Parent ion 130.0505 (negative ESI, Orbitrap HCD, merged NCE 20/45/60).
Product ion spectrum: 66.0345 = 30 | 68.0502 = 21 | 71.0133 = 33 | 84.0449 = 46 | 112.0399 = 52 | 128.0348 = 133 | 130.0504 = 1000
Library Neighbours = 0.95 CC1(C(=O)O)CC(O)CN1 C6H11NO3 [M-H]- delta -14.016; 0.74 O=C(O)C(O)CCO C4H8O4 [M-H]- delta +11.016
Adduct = [M-H]-
Neutral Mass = 131.0582
Candidate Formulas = C5H9NO3 (-3.6 ppm)
Formula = C5H9NO3
Fragments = 112.0399 C5H6NO2-; 84.0449 C4H6NO-; 71.0133 C3H3O2-
Neutral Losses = H2O (water) to 112.0399, CH2O2 (formic acid (or H2O + CO)) to 84.0449
Class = Amino acids, peptides, and analogues
Smiles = O=C(O)C1CC(O)CN1
Name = L-Hydroxyproline
Reported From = Vicia faba, Caenorhabditis elegans, Homo sapiens
